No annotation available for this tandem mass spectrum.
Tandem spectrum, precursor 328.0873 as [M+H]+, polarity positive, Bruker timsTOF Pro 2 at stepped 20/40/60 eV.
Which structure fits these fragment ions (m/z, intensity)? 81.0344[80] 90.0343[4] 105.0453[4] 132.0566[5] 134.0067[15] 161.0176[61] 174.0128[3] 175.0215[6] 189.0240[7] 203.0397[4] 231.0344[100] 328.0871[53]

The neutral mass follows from [M+H]+ as 328.0873 - 1.0073 = 327.0800 Da.
Mass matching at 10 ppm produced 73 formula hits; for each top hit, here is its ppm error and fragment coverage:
C12H14FN5O3S -0.4 ppm, 100%
C15H13N5O2S +3.1 ppm, 100%
C10H14ClN9S +5.8 ppm, 100%
Fragment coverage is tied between C15H13N5O2S and C10H14ClN9S; the assignment is C15H13N5O2S (+3.1 ppm, RDBE 12).
Fragment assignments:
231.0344 C10H7N4OS+, loss of C5H7NO
203.0397 C9H7N4S+, loss of C6H7NO2
189.0240 C8H5N4S+, loss of C7H9NO2
174.0128 C8H4N3S+, loss of C7H10N2O2
134.0067 C7H4NS+, loss of C8H10N4O2
90.0343 C6H4N+, loss of C9H10N4O2S
81.0344 C5H5O+, loss of C10H9N5OS
Which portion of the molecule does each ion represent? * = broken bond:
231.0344 *C(=O)CSc1nnc2[nH]c3ccccc3n12
203.0397 *CSc1nnc2[nH]c3ccccc3n12
189.0240 *Sc1nnc2[nH]c3ccccc3n12
81.0344 *Cc1ccco1
Final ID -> O=C(CSc1nnc2[nH]c3ccccc3n12)NCc1ccco1 | C15H13N5O2S
